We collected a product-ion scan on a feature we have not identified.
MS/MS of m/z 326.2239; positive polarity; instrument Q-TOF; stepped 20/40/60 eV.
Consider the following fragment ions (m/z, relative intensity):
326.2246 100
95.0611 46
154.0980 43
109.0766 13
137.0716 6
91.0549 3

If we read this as [M+H]+, the neutral should be 326.2239 - 1.0073 = 325.2166 Da.
The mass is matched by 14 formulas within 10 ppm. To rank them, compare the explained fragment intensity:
C17H28FN3O2 +0.2 ppm, 100%
C20H27N3O +3.7 ppm, 100%
C17H31N3OS -6.6 ppm, 100%
C13H24FN9 +8.5 ppm, 56%
Result: C20H27N3O (+3.7 ppm, RDBE 9). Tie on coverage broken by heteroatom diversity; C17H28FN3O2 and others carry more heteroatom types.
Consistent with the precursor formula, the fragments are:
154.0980 C7H12N3O+, loss of C13H16
137.0716 C7H9N2O+, loss of C13H19N
109.0766 C6H9N2+, loss of C14H19NO
95.0611 C5H7N2+, loss of C15H21NO
91.0549 C7H7+, loss of C13H21N3O; benzyl/tropylium
The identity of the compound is Cn1cncc1CCC(=O)NC1(Cc2ccccc2)CCCCC1, formula C20H27N3O.
